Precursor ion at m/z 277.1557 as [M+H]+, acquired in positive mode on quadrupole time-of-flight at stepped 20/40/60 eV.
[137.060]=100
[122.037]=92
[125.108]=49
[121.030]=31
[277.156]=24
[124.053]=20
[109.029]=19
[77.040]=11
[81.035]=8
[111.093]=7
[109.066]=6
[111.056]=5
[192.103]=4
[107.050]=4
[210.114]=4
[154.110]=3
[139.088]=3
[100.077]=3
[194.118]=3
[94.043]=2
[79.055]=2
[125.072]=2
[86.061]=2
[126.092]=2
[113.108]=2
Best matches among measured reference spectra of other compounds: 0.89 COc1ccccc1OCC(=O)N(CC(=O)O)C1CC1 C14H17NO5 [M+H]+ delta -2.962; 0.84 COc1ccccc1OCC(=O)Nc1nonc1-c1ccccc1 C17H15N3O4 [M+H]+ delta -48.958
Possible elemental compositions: C13H25O4P (-2.3 ppm), C15H20N2O3 (+3.7 ppm), C13H17FN6 (-5.2 ppm), C10H21ClN6O (+6.8 ppm), C8H17FN8O2 (+9.3 ppm); 14 CHNOPSFCl formulas within 10 ppm
Neutral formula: C15H20N2O3
Compound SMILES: C(C(C)C#N)N(CC)C(=O)COc1ccccc1OC
